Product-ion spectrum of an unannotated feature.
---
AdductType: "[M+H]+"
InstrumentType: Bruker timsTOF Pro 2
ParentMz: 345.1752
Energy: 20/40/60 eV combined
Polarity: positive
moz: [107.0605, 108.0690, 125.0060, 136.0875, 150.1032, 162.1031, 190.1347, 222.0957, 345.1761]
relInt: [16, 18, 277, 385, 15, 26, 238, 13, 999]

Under [M+H]+, neutral M equals 345.1752 - 1.0073 = 344.1679 Da.
formula_candidates=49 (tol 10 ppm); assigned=C18H24N4OS; error=+2.4 ppm; rdbe=9
How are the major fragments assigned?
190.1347 C11H16N3+, loss of C7H9NOS
136.0875 C7H10N3+, loss of C11H15NOS
125.0060 C6H5OS+, loss of C12H20N4
Record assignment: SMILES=Cc1cc(N2CCC(N(C)C(=O)c3sccc3C)CC2)nc(C)n1; formula=C18H24N4OS
